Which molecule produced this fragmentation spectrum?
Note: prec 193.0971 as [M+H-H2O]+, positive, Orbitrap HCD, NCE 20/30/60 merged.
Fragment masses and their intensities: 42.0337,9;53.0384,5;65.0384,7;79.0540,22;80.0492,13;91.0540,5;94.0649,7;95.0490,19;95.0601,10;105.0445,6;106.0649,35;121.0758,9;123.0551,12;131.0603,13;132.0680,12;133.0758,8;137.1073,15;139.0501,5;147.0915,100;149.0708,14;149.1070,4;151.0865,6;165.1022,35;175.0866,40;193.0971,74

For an [M+H-H2O]+ ion, the uncharged species has mass 193.0971 + 17.0033 = 210.1004 Da.
A 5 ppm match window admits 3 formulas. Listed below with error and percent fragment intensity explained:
C10H14N2O3 -0.3 ppm, 100%
C5H15ClN6O +3.8 ppm, 5%
Peak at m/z 147.0915: consistent with C9H11N2+ from C10H14N2O3, impossible for C5H15ClN6O.
Fragments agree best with C10H14N2O3, which has 5 rings plus double bonds and a -0.3 ppm error.
Product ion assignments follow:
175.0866 C10H11N2O+, loss of water (H2O)
165.1022 C9H13N2O+, loss of carbon monoxide (CO)
149.0708 C8H9N2O+, loss of C2H4O
147.0915 C9H11N2+, loss of formic acid (or H2O + CO) (CH2O2)
137.1073 C8H13N2+, loss of C2O2
131.0603 C8H7N2+, loss of C2H6O2
106.0649 C7H8N+, loss of C3H5NO2
Identified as Cn1cc(C(=O)O)c(C2CCOCC2)n1 (molecular formula C10H14N2O3).
